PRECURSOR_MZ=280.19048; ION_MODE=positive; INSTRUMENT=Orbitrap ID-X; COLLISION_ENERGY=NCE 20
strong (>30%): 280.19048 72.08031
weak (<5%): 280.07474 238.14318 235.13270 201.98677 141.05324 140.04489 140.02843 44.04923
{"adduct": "[M+H]+", "neutral_mass": "279.1834", "formula": "C16H25NO3", "fragments": "238.14318 C13H20NO3+, 235.13270 C14H19O3+, 72.08031 C4H10N+", "neutral_losses": "C3H6 (propene) to 238.14318, C2H7N (dimethylamine or ethylamine) to 235.13270", "class": "Lipids and lipid-like molecules > Prenol lipids > Monoterpenoids", "groups": "ester; tertiary amine; benzene ring", "smiles": "Cc1cc(OCCN(C)C)c(C(C)C)cc1OC(C)=O", "name": "Moxisylyte"}
